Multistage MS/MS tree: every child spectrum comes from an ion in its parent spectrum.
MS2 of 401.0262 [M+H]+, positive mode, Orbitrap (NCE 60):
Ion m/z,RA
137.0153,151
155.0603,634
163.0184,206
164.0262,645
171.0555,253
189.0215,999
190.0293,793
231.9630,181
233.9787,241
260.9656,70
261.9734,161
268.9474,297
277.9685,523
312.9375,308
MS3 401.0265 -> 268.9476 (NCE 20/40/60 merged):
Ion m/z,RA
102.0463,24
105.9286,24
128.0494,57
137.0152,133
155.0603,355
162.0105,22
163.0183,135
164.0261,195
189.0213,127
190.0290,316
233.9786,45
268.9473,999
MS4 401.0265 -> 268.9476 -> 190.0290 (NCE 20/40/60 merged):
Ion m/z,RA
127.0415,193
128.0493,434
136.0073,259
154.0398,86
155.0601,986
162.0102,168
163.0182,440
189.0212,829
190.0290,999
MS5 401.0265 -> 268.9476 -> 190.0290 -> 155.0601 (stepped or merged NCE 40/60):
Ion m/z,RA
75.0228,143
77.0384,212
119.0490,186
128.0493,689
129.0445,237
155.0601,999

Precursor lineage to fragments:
C16H19BrClN2O3+ -(C6H12O3)-> C10H7BrClN2+
Formula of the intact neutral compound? C16H18BrClN2O3
Structure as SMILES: CCOC(=O)c1nc(Br)n(C(C)C)c1C(O)c1ccc(Cl)cc1
